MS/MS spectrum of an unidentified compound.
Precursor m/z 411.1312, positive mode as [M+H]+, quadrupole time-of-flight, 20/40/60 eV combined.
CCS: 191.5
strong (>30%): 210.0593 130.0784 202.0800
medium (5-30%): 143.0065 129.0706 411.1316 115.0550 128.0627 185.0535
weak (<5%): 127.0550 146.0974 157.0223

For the [M+H]+ case the neutral comes to 411.1312 - 1.0073 = 410.1239 Da.
Within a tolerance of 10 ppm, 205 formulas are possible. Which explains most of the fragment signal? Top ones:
C13H15F5N8O2 +0.3 ppm, 100%
C17H19FN4O7 +0.4 ppm, 100%
C23H17F3N2O2 -0.7 ppm, 100%
C20H24ClFN2O2S +2.0 ppm, 100%
Although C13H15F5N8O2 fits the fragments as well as C20H24ClFN2O2S does, the formula is C20H24ClFN2O2S (+2.0 ppm, RDBE 9).
Fragment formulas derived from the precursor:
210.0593 C10H12NO2S+, loss of C10H13ClFN
202.0800 C10H14ClFN+, loss of C10H11NO2S
185.0535 C10H11ClF+, loss of C10H14N2O2S
Final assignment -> 8-{[2-(3-chloro-2-fluorophenyl)-2-methylpropyl]amino}-5,6,7,8-tetrahydronaphthalene-2-sulfonamide, C20H24ClFN2O2S, CC(C)(CNC1CCCc2ccc(S(N)(=O)=O)cc21)c1cccc(Cl)c1F
